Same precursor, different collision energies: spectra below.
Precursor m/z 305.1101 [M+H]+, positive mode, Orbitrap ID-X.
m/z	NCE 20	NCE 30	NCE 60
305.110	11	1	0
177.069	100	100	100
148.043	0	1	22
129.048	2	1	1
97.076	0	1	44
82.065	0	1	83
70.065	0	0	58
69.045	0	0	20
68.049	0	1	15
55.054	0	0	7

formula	C11H20N4O2S2
smiles	CC(C)c1nsc(CN2CCC(NS(C)(=O)=O)C2)n1
